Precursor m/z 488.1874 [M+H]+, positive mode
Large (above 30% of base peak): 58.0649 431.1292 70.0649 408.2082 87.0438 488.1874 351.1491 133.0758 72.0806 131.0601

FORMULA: C25H25N7O2S
PRECURSOR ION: C25H26N7O2S+
GROUPS: tertiary amine, aniline nitrogen, sulfonamide, benzene ring, piperazine, imidazole
SMILES: c1cc(-c2nc3ccc(N4CCN(C)CC4)cc3[nH]2)cc2[nH]c(-c3ccc(S(N)(=O)=O)cc3)nc12
NAME: 4-(5-(4-Methylpiperazin-1-yl)-1H,1'H-[2,5'-bibenzo[d]imidazol]-2'-yl)benzenesulfonamide
INSTRUMENT: Orbitrap ID-X
COLLISION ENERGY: 60% (normalized)
